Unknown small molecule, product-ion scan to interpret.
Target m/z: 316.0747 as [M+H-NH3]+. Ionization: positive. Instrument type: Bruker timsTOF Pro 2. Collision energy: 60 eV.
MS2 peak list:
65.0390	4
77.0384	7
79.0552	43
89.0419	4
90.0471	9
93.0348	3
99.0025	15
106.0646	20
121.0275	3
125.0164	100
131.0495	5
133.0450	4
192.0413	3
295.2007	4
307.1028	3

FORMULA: C17H17ClN2O3
SMILES: COc1ccc(Cl)cc1CC(=O)NC(C(N)=O)c1ccccc1
